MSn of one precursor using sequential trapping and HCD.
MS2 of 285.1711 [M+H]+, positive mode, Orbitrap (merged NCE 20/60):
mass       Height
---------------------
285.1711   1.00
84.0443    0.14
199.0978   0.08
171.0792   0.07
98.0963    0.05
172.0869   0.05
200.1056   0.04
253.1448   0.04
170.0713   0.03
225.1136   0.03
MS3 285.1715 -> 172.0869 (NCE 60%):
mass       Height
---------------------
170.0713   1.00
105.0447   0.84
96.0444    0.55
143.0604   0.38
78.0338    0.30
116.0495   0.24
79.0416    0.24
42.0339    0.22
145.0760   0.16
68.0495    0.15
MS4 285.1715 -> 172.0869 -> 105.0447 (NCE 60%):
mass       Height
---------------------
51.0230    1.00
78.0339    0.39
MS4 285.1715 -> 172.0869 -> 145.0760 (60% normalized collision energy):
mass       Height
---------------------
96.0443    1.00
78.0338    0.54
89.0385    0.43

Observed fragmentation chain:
C16H21N4O+ -(C6H11NO)-> C10H10N3+ -(C4H5N)-> C6H5N2+
C16H21N4O+ -(C6H11NO)-> C10H10N3+ -(CHN)-> C9H9N2+
{"formula": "C16H20N4O", "smiles": "Cc1cc(N2CCC(CO)CC2)nc(-c2cccnc2)n1"}
